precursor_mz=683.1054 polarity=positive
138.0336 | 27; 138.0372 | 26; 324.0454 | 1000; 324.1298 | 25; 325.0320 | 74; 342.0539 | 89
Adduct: [2M+H]+
Formula: C13H12FN3O5S
Smiles: c1cc(C(=O)O)c(F)cc1NS(=O)(=O)c1cc(C(N)=O)n(C)c1
Instrument: Bruker timsTOF Pro 2
Collision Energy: 20 eV
Ccs: 227.4
